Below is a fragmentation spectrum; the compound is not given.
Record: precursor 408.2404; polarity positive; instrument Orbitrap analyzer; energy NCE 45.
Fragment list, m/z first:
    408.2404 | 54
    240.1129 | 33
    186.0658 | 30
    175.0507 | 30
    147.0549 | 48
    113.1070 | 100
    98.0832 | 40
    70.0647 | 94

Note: [M+H]+ assumed; M = 408.2404 - 1.0073 = 407.2331 Da.
Exam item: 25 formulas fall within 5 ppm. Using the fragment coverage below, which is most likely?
C16H34F4N3O2P +1.6 ppm, 81%
C14H31FN9O2P +2.2 ppm, 89%
C23H29N5O2 +2.5 ppm, 89%
Parsimony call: C23H29N5O2 (+2.5 ppm, RDBE 12) beats C14H31FN9O2P, which covers the fragments equally but needs more heteroatom kinds.
Identify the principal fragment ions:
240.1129 C14H14N3O+, loss of C9H16N2O
186.0658 C10H8N3O+, loss of C13H22N2O
113.1070 C6H13N2+, loss of C17H17N3O2
70.0647 C4H8N+, loss of C19H22N4O2
Which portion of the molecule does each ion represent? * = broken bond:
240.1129 *C1CCN(C(=O)c2cnc3ccccc3n2)CC1
113.1070 *CN1CCN(C)CC1
Answer: C23H29N5O2, CN1CCN(CC#CCOC2CCN(C(=O)c3cnc4ccccc4n3)CC2)CC1
